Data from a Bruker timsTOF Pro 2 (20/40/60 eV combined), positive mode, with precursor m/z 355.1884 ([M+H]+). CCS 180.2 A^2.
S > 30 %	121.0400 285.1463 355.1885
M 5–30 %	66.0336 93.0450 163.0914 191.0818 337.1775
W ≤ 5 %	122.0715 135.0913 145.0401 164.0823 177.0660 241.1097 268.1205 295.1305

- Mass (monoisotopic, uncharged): 354.1804
- State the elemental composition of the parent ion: C18H23N6O2+
- Assign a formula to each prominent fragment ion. 285.1463 C14H17N6O+; 191.0818 C10H11N2O2+; 121.0400 C6H5N2O+
- What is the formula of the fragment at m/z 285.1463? C14H17N6O+
- Loss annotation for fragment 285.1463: C4H6O
- Based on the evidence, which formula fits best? C18H22N6O2
- What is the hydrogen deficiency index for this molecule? 11
- Functional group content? amide; aniline nitrogen; pyridine; piperazine
- Give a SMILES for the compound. CC(C)C(=O)Nc1cc(C(=O)N2CCN(c3cnccn3)CC2)ccn1
